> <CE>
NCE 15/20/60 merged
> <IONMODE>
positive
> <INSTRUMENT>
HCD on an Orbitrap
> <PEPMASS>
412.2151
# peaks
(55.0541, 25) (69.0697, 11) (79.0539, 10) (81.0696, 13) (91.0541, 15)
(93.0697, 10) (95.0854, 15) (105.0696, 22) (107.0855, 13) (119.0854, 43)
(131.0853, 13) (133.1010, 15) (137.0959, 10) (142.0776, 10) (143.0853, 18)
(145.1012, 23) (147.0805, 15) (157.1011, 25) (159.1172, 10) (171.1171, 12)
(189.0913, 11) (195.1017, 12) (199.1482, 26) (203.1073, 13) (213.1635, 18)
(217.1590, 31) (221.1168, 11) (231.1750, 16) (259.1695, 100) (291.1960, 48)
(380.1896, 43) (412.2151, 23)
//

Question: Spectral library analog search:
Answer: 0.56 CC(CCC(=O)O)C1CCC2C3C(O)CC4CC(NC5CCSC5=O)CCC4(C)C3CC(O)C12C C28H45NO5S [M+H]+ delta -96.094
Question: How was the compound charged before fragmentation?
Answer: [M+H-H2O]+
Question: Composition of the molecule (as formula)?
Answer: C21H35NO6S
Question: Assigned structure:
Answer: COC1C=CC(C)(O)C(SCC(N)C(=O)O)CC(=O)OC(C)C(C)CCC=C1C
